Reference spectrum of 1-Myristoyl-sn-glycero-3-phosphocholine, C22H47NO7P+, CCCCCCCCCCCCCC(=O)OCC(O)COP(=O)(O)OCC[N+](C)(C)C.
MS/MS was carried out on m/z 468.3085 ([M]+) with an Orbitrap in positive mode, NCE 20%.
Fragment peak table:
86.096 / 27 (C5H12N+), 104.107 / 1000 (C5H14NO+), 184.073 / 979 (C5H15NO4P+), 450.298 / 130 (C22H45NO6P+), 468.308 / 731 (C22H47NO7P+)
